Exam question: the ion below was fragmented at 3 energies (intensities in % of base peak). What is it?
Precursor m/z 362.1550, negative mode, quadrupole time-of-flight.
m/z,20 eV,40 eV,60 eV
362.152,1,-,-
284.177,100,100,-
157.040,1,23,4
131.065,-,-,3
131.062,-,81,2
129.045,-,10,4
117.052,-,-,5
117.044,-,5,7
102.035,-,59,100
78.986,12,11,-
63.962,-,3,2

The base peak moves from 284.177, C17H22N3O-, at the lowest energy to 102.035, C7H4N-, at the highest.
Adduct	[M-H]-
Fragments	284.177 C17H22N3O-, 157.040 C9H5N2O-, 131.062 C8H7N2-, 102.035 C7H4N-, 78.986 CH3O2S-
Formula	C18H25N3O3S
Smiles	CS(=O)(=O)N(CC(=O)NC1CCCCCCC1)c1cccc(C#N)c1
